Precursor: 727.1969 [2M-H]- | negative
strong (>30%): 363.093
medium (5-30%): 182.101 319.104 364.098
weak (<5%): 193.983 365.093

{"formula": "C18H21ClN2O2S", "smiles": "CC1CCC(C(=O)O)C(C)N1Cc1csc(-c2ccc(Cl)cc2)n1", "instrument": "Bruker timsTOF Pro 2", "collision_energy": "stepped 20/40/60 eV"}
